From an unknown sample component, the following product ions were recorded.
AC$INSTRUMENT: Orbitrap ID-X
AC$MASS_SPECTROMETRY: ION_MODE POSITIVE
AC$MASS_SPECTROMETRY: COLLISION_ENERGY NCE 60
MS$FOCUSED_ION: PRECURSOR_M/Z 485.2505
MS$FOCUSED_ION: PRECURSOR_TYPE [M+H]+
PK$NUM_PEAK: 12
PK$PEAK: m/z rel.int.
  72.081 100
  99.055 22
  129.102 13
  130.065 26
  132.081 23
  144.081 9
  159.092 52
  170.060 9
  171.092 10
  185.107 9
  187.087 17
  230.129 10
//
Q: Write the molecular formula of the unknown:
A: C24H32N6O5
Q: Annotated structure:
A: CC1NC(=O)C(Cc2c[nH]c3ccccc23)NC(=O)C(C)NC(=O)C(C(C)C)NC(=O)CNC1=O
Q: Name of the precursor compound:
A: Segetalin b
